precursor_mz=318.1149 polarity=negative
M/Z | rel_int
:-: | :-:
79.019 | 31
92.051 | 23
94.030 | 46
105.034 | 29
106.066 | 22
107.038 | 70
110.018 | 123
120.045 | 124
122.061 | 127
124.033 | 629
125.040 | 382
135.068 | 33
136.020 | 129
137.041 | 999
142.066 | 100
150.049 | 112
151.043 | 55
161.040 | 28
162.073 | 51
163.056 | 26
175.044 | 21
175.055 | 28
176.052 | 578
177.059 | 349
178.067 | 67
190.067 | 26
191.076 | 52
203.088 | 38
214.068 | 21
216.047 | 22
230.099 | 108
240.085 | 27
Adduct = [M-H]-
Candidate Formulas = C17H18FNO4 (+0.6 ppm), C18H14FN5 (-3.6 ppm), C10H15F2N7O3 (+5.4 ppm), C15H18ClN5O (+6.9 ppm), C15H26ClNS2 (+8.3 ppm); 46 CHNOPSFCl formulas within 10 ppm
Formula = C17H18FNO4
Fragments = 176.052 C10H7FNO-; 137.041 C8H6FO-; 125.040 C7H6FO-; 124.033 C7H5FO-; 122.061 C7H8NO-
Smiles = COc1ccc(C2CCCN2Cc2ccoc2C(=O)O)cc1F
Instrument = Bruker timsTOF Pro 2
Collision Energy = 40 eV
Ccs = 175.6
